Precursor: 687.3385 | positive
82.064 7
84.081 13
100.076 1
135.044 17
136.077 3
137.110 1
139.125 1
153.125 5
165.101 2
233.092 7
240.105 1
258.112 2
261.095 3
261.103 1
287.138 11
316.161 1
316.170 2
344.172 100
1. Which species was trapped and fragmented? [2M+H]+
2. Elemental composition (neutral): C17H21N5O3
3. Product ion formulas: 344.172 C17H22N5O3+; 135.044 C8H7O2+; 84.081 C5H10N+; 82.064 C5H8N+
4. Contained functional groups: amide, secondary amine, benzene ring, piperidine
5. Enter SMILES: Cc1c(C(=O)NCc2cccc3c2OCO3)nnn1C1CCNCC1
6. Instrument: Bruker timsTOF Pro 2
7. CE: 20/40/60 eV combined
8. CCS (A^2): 266.5
